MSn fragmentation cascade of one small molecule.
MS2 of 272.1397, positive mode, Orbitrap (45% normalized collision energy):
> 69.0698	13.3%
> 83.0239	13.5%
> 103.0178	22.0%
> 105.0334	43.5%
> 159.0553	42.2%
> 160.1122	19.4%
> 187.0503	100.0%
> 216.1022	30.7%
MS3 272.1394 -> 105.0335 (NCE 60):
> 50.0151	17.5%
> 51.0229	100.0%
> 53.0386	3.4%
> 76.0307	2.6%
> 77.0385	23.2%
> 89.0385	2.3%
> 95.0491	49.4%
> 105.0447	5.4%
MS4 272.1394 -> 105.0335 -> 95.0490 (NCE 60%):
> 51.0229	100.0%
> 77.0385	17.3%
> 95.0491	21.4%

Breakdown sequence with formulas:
C15H18N3O2+ -(C8H13N3O)-> C7H5O+
1. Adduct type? [M+H]+
2. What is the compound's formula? C15H17N3O2
3. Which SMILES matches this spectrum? n1oc(-c2ccc(C(=O)N3CCCCC3)cc2)nc1C
